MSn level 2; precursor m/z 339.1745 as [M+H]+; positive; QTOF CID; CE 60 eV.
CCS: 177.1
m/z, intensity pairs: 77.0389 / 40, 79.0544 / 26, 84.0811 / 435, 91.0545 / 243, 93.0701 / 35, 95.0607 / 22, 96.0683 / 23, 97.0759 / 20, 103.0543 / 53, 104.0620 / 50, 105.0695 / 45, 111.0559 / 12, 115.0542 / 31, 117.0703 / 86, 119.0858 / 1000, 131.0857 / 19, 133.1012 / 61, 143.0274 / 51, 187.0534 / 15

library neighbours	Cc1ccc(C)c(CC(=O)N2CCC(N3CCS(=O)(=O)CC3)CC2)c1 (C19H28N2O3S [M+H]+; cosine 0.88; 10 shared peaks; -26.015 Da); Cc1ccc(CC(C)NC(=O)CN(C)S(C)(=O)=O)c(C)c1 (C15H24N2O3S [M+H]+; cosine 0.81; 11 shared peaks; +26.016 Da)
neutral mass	338.1664
formula	C17H26N2O3S
fragments	133.1012 C10H13+, 119.0858 C9H11+, 117.0703 C9H9+, 91.0545 C7H7+, 84.0811 C5H10N+
name	1-[3-(2,4-dimethylphenyl)propanoyl]-N-methylpiperidine-3-sulfonamide
smiles	CNS(=O)(=O)C1CCCN(C(=O)CCc2ccc(C)cc2C)C1
